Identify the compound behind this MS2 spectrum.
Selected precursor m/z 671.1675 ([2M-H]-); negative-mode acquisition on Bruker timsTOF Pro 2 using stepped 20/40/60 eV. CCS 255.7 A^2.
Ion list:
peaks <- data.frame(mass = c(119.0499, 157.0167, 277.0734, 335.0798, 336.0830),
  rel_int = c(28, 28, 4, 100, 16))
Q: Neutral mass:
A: 336.0877
Q: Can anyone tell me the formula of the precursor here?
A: C32H33Cl2N4O8-
Q: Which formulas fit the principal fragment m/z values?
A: 335.0798 C16H16ClN2O4-; 157.0167 C6H6ClN2O-; 119.0499 C8H7O-
Q: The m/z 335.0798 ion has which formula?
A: C16H16ClN2O4-
Q: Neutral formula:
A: C16H17ClN2O4
Q: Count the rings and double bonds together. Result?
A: 9
Q: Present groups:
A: carboxylic acid, amide, benzene ring, aryl chloride
Q: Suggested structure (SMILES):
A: CC(NC(=O)c1cc(Cl)cn1C)c1ccc(OCC(=O)O)cc1
Q: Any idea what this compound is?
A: 2-(4-{1-[(4-chloro-1-methyl-1H-pyrrol-2-yl)formamido]ethyl}phenoxy)acetic acid
